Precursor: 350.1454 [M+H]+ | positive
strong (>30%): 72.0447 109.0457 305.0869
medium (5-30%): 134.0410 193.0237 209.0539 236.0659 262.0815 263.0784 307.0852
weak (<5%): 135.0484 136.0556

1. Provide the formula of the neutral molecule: C16H20FN5OS
2. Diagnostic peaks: 109.0457 = fluorobenzyl
3. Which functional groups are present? urea; benzene ring; piperazine; aryl fluoride
4. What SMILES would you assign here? CN(C)C(=O)N1CCN(c2nnc(Cc3ccc(F)cc3)s2)CC1
5. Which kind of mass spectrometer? Bruker timsTOF Pro 2
6. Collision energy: 40 eV
7. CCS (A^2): 181.8
